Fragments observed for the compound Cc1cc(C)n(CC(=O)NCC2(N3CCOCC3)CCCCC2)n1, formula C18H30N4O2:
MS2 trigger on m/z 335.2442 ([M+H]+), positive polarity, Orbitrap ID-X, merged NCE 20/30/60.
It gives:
{55.0542, 4}
{67.0541, 20}
{68.0493, 2}
{79.0541, 2}
{84.0809, 14}
{88.0755, 6}
{93.0697, 4}
{95.0854, 37}
{97.0759, 5}
{109.0759, 87}
{126.0911, 8}
{154.0858, 13}
{154.0974, 61}
{248.1757, 100}
{335.2442, 38}
